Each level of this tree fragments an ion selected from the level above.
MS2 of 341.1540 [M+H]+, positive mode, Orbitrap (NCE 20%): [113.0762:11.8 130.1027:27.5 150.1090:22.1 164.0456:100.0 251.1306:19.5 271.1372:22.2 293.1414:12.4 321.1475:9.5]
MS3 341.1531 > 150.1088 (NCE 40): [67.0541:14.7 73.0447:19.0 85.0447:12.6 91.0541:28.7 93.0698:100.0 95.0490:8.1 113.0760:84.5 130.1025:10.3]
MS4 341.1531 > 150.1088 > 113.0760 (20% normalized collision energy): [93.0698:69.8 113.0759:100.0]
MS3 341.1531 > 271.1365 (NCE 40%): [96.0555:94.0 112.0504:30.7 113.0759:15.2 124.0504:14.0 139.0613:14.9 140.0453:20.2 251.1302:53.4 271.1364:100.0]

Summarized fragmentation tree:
C14H19F2N6O2+ -(C7H5N5O2)-> C7H14F2N+ -(FH4N)-> C7H10F+
Formula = C14H18F2N6O2
Smiles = Cc1nc(Cn2cc(C(=O)NCC3CCC(F)(F)CC3)nn2)no1
